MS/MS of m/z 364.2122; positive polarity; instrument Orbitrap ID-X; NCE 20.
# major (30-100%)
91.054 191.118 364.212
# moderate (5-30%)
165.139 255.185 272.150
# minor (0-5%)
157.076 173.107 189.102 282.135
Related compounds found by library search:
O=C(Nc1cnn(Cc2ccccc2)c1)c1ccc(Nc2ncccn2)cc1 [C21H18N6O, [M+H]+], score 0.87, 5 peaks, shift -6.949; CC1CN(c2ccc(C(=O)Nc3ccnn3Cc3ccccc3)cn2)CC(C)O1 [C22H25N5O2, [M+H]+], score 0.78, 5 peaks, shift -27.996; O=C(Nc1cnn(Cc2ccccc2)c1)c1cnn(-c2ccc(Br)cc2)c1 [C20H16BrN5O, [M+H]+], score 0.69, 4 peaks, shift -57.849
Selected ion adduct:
[M+H]+
Candidate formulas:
C13H29N7O3S (-0.9 ppm), C13H26F5N5O (-2.3 ppm), C21H25N5O (-2.7 ppm); 16 CHNOPSFCl formulas within 5 ppm
Formula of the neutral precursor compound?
C21H25N5O
Label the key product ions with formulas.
191.118 C11H15N2O+; 165.139 C10H17N2+; 91.054 C7H7+
Can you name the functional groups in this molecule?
amide, benzene ring, pyrazole
Enter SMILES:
Cn1cc(C(=O)Nc2cnn(Cc3ccccc3)c2)c(C2CCCCC2)n1
